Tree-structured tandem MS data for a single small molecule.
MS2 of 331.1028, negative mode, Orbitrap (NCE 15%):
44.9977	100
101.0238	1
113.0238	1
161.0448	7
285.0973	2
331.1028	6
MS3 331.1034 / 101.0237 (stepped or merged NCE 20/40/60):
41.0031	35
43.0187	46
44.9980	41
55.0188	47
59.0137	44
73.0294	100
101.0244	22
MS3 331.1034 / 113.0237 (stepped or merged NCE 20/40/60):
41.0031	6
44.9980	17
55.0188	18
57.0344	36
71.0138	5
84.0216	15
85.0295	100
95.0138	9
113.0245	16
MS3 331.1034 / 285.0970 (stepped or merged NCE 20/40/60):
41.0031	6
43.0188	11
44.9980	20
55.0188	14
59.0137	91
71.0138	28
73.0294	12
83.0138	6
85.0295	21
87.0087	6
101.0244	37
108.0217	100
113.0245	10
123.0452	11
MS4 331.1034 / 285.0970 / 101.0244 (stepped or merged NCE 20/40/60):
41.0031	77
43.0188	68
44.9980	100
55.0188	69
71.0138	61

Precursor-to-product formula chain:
C14H19O9-, minus C10H14O6 gives C4H5O3-
C14H19O9-, minus C9H14O6 gives C5H5O3-
C14H19O9-, minus CH2O2 gives C13H17O7-, minus C9H12O4 gives C4H5O3-
In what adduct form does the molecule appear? [M+HCOO]-
Elemental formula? C13H18O7
Output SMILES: COc1ccc(OC2OC(CO)C(O)C(O)C2O)cc1
Which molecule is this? Methylarbutin
